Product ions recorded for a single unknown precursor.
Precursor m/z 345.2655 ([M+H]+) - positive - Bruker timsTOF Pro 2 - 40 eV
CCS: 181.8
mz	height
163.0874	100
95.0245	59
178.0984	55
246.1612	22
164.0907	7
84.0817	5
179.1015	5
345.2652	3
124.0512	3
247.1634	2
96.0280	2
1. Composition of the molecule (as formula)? C20H32N4O
2. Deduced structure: C1(n2nccc2C(=O)N2CCCC(N3CCCCCC3)C2)CCCC1
